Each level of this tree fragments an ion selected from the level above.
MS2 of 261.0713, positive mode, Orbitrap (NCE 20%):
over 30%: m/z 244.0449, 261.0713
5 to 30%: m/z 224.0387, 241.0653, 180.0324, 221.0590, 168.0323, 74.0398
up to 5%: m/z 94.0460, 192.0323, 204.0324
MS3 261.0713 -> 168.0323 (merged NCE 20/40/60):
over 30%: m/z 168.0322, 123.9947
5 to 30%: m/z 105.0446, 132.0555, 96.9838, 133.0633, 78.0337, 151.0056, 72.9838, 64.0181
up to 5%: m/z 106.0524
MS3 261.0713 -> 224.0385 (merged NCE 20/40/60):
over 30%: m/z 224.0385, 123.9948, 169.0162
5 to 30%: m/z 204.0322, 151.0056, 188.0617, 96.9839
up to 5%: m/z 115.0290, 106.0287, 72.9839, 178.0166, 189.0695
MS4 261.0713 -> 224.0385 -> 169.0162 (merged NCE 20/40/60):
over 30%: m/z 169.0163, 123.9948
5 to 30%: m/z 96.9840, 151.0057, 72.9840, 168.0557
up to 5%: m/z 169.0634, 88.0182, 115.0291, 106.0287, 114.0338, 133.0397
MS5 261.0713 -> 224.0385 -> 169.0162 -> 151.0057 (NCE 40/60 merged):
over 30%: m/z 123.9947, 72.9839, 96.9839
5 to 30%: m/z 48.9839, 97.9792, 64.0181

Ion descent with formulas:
C10H12ClF2N4+ -(C3H5F2N)-> C7H7ClN3+
C10H12ClF2N4+ -(FH4N)-> C10H8ClFN3+
{"adduct": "[M+H]+", "formula": "C10H11ClF2N4", "smiles": "Cc1nc(NCC(F)(F)CN)c(Cl)cc1C#N"}
